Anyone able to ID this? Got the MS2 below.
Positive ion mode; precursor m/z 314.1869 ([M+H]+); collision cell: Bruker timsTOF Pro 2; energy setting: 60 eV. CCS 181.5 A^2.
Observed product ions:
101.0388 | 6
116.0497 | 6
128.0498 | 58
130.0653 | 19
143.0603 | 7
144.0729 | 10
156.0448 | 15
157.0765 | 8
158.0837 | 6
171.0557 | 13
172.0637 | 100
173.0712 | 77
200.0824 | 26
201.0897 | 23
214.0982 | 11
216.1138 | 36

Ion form [M+H]+; neutral M computed as 314.1869 - 1.0073 = 313.1796.
Mass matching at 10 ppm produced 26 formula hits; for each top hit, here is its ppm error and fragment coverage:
C9H25FN7O2P +1.6 ppm, 58%
C18H23N3O2 +1.9 ppm, 98%
C8H21F2N9O2 +3.2 ppm, 43%
C13H24ClN7 +4.6 ppm, 66%
C11H20FN9O +6.8 ppm, 49%
Taking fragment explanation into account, C18H23N3O2 ranks highest (+1.9 ppm; RDBE 9).
Subformula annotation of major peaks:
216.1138 C12H14N3O+, loss of C6H10O
200.0824 C11H10N3O+, loss of C7H14O
173.0712 C10H9N2O+, loss of C8H15NO
172.0637 C10H8N2O+, loss of C8H16NO
156.0448 C10H6NO+, loss of C8H18N2O
130.0653 C9H8N+, loss of C9H16N2O2
128.0498 C9H6N+, loss of C9H18N2O2
Which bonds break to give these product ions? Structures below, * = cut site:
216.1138 *NC(=O)c1cc(N(C)C)nc2ccccc12
173.0712 *NC(=O)c1cc(*)nc2ccccc12
172.0637 *NC(=O)c1cc(*)nc2ccccc12
156.0448 *C(=O)c1cc(*)nc2ccccc12
Structure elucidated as CN(C)c1cc(C(=O)NC2(C)CCOCC2)c2ccccc2n1; its formula is C18H23N3O2.
